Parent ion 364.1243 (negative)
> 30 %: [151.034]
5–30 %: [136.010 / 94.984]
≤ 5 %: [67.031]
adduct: [M-H]-
neutral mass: 365.1310
formula: C19H19N5OS
fragments: 151.034 C7H7N2S-, 136.010 C6H4N2S-, 67.031 C3H3N2-
name: 1,3-dimethyl-N-({2-[(1H-pyrazol-1-yl)methyl]phenyl}methyl)-1H-thieno[2,3-c]pyrazole-5-carboxamide
smiles: Cc1nn(C)c2sc(C(=O)NCc3ccccc3Cn3cccn3)cc12
instrument: Bruker timsTOF Pro 2
collision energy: 40 eV
ccs: 193.1
